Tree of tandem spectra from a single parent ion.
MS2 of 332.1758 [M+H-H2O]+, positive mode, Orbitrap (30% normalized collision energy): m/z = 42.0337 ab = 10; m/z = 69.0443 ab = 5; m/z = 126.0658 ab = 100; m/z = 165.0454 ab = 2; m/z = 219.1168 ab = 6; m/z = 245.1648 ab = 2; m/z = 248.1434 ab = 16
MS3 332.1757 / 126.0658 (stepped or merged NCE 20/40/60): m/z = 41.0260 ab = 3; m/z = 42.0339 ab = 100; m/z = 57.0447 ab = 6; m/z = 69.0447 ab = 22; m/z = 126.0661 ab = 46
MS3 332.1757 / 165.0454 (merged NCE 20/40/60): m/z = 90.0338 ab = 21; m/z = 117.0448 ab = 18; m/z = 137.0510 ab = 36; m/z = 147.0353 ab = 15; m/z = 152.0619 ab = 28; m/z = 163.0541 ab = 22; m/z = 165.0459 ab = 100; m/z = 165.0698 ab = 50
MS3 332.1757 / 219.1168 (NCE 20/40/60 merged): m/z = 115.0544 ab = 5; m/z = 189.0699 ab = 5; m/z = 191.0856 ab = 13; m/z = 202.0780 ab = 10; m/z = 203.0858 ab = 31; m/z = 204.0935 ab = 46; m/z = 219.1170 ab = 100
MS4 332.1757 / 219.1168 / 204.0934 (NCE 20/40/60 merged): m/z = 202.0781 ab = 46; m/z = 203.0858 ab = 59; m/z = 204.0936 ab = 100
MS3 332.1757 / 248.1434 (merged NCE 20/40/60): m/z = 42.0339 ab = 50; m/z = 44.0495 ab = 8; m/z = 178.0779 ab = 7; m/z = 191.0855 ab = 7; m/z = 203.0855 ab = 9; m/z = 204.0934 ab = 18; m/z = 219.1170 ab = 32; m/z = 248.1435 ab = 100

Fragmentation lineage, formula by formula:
C21H22N3O+, minus C16H14 gives C5H8N3O+
C21H22N3O+, minus C4H7N3O gives C17H15+, minus CH3 gives C16H12+
C21H22N3O+, minus C3H4N2O gives C18H18N+
Formula: C21H23N3O2
Smiles: Cc1noc(CN2CCC(O)(c3ccc(-c4ccccc4)cc3)CC2)n1
